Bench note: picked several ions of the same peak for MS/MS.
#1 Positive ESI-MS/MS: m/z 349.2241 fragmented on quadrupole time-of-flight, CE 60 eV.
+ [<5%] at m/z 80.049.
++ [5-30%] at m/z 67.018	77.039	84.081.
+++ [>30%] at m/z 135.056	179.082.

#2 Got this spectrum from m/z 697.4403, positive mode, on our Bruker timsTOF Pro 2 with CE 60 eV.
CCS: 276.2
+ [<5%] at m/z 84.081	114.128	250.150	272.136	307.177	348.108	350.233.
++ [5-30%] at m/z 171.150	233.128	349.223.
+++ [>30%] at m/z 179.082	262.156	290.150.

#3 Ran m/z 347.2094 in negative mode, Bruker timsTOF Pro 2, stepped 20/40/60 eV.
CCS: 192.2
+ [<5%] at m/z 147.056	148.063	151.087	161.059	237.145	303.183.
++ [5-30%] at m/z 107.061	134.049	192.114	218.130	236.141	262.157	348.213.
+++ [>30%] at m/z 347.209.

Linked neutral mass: 348.2168 from 349.2241 as [M+H]+; 348.2165 from 697.4403 as [2M+H]+; 348.2167 from 347.2094 as [M-H]-
Q: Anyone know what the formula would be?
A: C18H28N4O3
Q: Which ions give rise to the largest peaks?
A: from the [M-H]- precursor, 262.157 C14H20N3O2-, 236.141 C12H18N3O2-, 218.130 C12H16N3O-, 192.114 C10H14N3O-, 107.061 C6H7N2-
Q: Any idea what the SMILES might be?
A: CC1Cc2c(C(=O)N3CC(=O)N(C(C)C)C(C)(C)C3)n[nH]c2C(C)O1
